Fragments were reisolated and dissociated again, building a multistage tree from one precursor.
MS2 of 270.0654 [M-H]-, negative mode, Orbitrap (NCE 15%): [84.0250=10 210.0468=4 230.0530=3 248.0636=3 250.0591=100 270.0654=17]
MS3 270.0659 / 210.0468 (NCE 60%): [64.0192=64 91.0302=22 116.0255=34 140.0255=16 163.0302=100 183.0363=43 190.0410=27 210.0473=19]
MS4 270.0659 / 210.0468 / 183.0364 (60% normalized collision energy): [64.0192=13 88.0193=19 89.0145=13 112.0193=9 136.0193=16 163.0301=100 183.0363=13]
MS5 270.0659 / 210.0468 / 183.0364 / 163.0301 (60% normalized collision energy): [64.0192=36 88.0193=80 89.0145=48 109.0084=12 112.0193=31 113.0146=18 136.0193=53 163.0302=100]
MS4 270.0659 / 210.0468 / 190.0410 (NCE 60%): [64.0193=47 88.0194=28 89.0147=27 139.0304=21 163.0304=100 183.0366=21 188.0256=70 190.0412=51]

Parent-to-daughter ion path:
C12H8F4N3-, minus F3H3 gives C12H5FN3-, minus CHN gives C11H4FN2-, minus FH gives C11H3N2-
C12H8F4N3-, minus F3H3 gives C12H5FN3-, minus FH gives C12H4N3-
From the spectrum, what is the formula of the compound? C12H9F4N3. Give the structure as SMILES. Fc1ccc2ncnc(NC3CC3C(F)(F)F)c2c1.
